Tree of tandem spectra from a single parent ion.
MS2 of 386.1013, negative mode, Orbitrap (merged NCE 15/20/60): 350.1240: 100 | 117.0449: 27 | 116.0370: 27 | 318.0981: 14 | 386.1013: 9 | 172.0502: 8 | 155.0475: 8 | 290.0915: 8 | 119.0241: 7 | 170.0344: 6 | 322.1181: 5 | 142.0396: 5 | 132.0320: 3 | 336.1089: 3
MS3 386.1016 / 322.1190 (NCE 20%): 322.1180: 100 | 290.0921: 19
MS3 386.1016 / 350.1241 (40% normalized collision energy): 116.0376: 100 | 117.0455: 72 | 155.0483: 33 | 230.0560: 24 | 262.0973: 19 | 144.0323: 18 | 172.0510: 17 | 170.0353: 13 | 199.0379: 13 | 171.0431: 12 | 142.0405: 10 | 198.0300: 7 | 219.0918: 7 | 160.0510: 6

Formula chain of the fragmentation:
C18H17ClN5O3-, minus ClH gives C18H16N5O3-
adduct	[M+Cl]-
formula	C18H17N5O3
smiles	COC(=O)C(Cc1ccccc1)NC(=O)c1cccc(-n2cnnn2)c1
